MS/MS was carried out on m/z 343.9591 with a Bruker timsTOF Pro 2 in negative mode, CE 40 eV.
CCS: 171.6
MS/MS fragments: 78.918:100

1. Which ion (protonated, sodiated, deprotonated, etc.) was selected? [M-H]-
2. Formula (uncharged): C12H12BrNO4S
3. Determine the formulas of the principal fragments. 78.918 Br-
4. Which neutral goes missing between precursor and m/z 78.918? C12H11NO4S
5. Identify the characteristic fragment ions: 78.918 = bromide
6. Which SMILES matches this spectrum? O=C(O)c1cc(Br)cc(S(=O)(=O)NC2C=CCC2)c1
